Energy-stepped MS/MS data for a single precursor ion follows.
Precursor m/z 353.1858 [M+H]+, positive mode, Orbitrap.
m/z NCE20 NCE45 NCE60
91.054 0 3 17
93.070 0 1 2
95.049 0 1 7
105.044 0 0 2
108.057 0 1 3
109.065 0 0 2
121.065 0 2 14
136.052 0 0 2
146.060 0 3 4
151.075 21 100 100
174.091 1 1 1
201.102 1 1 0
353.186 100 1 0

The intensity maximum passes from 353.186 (C21H25N2O3+) at low energy to 151.075 (C9H11O2+) at high energy.
1. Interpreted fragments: 151.075 C9H11O2+, 121.065 C8H9O+, 91.054 C7H7+
2. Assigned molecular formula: C21H24N2O3
3. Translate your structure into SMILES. COc1cc(CN2CCCC(c3nc4ccccc4o3)C2)cc(OC)c1
